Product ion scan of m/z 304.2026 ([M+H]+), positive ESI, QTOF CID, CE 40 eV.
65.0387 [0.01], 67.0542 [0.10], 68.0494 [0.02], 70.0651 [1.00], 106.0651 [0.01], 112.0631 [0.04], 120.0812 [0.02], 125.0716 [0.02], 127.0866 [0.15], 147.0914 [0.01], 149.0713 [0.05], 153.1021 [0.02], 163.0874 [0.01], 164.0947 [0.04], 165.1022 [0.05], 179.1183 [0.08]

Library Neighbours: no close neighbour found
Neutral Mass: 303.1947
Formula: C17H25N3O2
Diagnostic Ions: 70.0651 = pyrrolinium (proline/pyrrolidine immonium)
Smiles: COc1c(C2CCCN2C(=O)CC2C=CCC2)c(C)nn1C
